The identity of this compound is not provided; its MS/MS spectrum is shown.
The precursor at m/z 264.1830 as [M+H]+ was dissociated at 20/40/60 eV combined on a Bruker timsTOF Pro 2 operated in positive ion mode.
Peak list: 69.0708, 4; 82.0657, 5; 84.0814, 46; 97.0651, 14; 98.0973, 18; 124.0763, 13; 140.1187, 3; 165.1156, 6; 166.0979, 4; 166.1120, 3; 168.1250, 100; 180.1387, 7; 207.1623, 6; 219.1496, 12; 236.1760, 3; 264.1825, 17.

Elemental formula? C13H21N5O
Please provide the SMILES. CC(C(=O)N1CCCCC1Cc1nn[nH]n1)C1CC1
